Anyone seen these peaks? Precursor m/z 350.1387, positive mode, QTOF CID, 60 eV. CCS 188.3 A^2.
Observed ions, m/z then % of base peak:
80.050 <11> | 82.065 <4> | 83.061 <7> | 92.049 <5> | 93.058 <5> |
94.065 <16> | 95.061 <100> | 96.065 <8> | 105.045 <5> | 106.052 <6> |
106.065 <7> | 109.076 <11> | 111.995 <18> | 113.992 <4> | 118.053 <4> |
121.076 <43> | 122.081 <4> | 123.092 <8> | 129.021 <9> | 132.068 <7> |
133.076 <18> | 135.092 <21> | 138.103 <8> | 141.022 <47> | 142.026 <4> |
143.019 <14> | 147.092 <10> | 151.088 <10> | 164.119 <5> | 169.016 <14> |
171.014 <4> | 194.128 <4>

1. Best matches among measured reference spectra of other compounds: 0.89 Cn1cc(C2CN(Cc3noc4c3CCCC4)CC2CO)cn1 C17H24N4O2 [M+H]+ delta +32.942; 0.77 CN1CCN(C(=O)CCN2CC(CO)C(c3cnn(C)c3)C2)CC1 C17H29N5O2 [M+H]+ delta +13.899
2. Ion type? [M+H]+
3. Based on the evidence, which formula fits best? C16H20ClN5O2
4. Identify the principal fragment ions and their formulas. 169.016 C7H6ClN2O+; 141.022 C6H6ClN2+; 135.092 C8H11N2+; 133.076 C8H9N2+; 121.076 C7H9N2+; 111.995 C5H3ClN+; 95.061 C5H7N2+; 94.065 C6H8N+
5. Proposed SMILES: c1(NC(=O)CN2CC(CO)C(c3cnn(C)c3)C2)ccc(Cl)cn1
